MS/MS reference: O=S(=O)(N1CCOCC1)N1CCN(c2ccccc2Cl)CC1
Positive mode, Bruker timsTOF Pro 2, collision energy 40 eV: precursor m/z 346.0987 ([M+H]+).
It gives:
132.0689 14% (C8H8N2+)
145.0770 2%
154.0425 100% (C8H9ClN+)
159.0927 3%
160.1003 6% (C10H12N2+)
161.1081 26% (C10H13N2+)
166.0425 3% (C9H9ClN+)
168.0584 5% (C7H10N3S+)
193.0534 13% (C10H10ClN2+)
195.0691 30% (C10H12ClN2+)
